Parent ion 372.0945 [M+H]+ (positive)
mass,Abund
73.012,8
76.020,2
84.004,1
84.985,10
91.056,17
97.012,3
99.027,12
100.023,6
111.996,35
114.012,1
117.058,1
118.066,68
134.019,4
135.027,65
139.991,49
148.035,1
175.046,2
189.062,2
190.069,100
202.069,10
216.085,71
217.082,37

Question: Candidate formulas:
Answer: C11H22ClF4N3S2 (-2.0 ppm), C19H18ClN3OS (+3.5 ppm), C12H19ClFN3O7 (-6.3 ppm), C10H18ClN5O8 (+7.6 ppm); 130 CHNOPSFCl formulas within 10 ppm
Question: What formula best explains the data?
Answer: C19H18ClN3OS
Question: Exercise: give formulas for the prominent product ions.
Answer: 216.085 C13H14NS+; 202.069 C12H12NS+; 190.069 C11H12NS+; 100.023 C4H6NS+; 91.056 C7H7+
Question: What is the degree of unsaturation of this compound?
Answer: 12
Question: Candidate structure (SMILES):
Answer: Cc1ccc(-c2nc(C)c(C(C)NC(=O)c3ccncc3Cl)s2)cc1
Question: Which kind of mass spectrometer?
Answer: Bruker timsTOF Pro 2
Question: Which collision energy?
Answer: 60 eV
Question: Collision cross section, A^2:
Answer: 192.4
